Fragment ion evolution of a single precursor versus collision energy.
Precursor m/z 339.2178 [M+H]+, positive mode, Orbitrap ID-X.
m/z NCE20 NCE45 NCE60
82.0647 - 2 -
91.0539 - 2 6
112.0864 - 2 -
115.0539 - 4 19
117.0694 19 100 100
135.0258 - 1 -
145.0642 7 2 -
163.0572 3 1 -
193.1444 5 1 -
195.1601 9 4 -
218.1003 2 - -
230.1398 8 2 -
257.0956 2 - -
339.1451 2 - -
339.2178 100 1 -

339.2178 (C20H27N4O+) rules the low-energy spectrum, and 117.0694 (C9H9+) rules the high-energy one.
{"fragments": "117.0694 C9H9+; 115.0539 C9H7+", "formula": "C20H26N4O", "smiles": "CCCn1cnnc1C1CCN(C(=O)C2(c3ccccc3)CC2)CC1", "name": "1-(1-PHENYLCYCLOPROPANECARBONYL)-4-(4-PROPYL-4H-1,2,4-TRIAZOL-3-YL)PIPERIDINE"}
